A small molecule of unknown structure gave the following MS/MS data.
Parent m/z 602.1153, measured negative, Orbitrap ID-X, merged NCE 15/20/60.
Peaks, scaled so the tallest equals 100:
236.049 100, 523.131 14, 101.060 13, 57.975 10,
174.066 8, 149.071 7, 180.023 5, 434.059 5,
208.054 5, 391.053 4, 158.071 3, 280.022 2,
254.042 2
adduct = [M+Cl]-
formula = C23H29N5O8S2
groups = ester, amide, lactam, aniline nitrogen, carbamate, thioether, thiazole
smiles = CCC=C(C(=O)NC1C(=O)N2C(C(=O)OCOC(=O)C(C)(C)C)=C(COC(N)=O)CSC12)c1csc(N)n1
name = Cefcapene pivoxil
